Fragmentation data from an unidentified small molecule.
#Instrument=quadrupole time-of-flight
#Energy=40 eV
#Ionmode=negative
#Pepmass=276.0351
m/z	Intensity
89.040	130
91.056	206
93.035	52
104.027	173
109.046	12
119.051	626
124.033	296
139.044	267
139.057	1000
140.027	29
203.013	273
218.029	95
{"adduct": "[M-H]-", "formula": "C10H12FNO5S", "groups": "carboxylic acid; methoxy; sulfonamide; benzene ring; aryl fluoride", "name": "2-(3-fluoro-4-methoxy-2-methylbenzenesulfonamido)acetic acid", "smiles": "COc1ccc(S(=O)(=O)NCC(=O)O)c(C)c1F"}
